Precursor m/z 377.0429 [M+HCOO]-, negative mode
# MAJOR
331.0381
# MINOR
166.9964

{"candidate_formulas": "C14H15F2O3PS (-0.2 ppm), C16H13FN2OS2 (-1.9 ppm), C11H8N8O3S (+2.1 ppm), C9H13N6O4PS (-2.9 ppm); 58 CHNOPSFCl formulas within 5 ppm", "formula": "C16H13FN2OS2", "smiles": "Cc1nc2cc(NC(=O)CSc3ccc(F)cc3)ccc2s1", "instrument": "Orbitrap ID-X", "collision_energy": "15% (normalized)"}
